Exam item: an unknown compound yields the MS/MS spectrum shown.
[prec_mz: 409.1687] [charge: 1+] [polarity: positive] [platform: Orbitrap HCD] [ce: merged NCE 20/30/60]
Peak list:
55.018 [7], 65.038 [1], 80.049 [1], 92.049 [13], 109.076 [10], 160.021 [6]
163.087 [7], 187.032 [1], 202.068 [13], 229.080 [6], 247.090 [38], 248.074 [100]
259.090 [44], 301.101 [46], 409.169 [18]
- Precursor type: [M+H]+
- Major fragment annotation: 301.101 C16H17N2O2S+, 259.090 C14H15N2OS+, 247.090 C13H15N2OS+, 202.068 C12H12NS+, 92.049 C6H6N+
- Any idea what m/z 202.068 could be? C12H12NS+
- Composition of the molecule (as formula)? C22H24N4O2S
- Output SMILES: CC(C)c1ccc(-c2nc(C(=O)NCCC(=O)NCc3cccnc3)cs2)cc1
